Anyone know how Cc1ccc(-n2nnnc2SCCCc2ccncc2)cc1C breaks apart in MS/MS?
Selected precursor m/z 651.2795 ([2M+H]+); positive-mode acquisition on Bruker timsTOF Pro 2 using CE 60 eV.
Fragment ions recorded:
106.0658 100 [C7H8N+]
107.0770 6
120.0803 2 [C8H10N+]
120.0835 3
121.0785 4
148.1115 4
152.0529 3 [C8H10NS+]
153.0552 4
222.0262 6
